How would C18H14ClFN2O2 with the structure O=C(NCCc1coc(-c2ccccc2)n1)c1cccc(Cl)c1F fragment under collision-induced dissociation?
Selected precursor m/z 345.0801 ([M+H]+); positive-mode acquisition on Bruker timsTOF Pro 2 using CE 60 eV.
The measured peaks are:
156.986 73
144.082 8
128.991 78
117.070 10
115.055 12
108.984 14
105.034 10
104.050 100
77.039 17
69.034 15
Collision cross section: 177.1
